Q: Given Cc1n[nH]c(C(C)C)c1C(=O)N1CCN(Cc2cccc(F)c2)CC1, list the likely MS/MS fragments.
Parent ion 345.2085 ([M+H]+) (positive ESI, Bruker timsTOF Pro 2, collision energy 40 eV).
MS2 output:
95.061	22
109.045	66
123.056	57
123.093	49
133.077	45
136.064	24
151.087	999
195.130	167
